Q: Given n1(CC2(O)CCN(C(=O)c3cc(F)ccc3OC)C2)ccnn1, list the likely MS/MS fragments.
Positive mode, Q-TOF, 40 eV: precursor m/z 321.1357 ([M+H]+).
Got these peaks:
- HIGH [>30%]: 153.036 [C8H6FO2+]
- MID [5-30%]: 95.030 [C6H4F+] / 97.045 [C6H6F+] / 110.017
- LOW [<5%]: 138.012
